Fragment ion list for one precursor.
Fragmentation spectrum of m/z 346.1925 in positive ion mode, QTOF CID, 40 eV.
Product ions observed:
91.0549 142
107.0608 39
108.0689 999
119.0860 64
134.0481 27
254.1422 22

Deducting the [M+H]+ adduct from the precursor gives 346.1925 - 1.0073 = 345.1852 Da.
Formula: C22H23N3O, +3.2 ppm, RDBE 13 (one of 36 candidates at 10 ppm).
Interpretation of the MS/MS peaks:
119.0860 C9H11+, loss of C13H13N3O
108.0689 C6H8N2+, loss of C16H16NO
107.0608 C6H7N2+, loss of C16H17NO
91.0549 C7H7+, loss of C15H17N3O; benzyl/tropylium
Solution: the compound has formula C22H23N3O and SMILES CCC(C(=O)Nc1ccc(NCc2ccccn2)cc1)c1ccccc1.
